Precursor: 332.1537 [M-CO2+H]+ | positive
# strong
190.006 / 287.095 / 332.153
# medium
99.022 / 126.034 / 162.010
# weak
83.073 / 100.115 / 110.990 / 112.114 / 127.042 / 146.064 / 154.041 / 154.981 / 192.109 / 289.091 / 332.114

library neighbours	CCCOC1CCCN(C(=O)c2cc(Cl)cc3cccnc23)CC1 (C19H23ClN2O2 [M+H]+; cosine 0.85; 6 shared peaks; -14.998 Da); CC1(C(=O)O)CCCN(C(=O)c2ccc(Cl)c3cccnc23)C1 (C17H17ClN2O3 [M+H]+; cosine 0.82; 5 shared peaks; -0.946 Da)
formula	C19H22ClN3O3
groups	carboxylic acid; amide; tertiary amine; benzene ring; pyridine; aryl chloride
smiles	CN(CC(=O)O)C1CCCN(C(=O)c2ccc(Cl)c3cccnc23)CC1
name	2-{[1-(5-chloroquinoline-8-carbonyl)azepan-4-yl](methyl)amino}acetic acid
instrument	Bruker timsTOF Pro 2
collision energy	20/40/60 eV combined
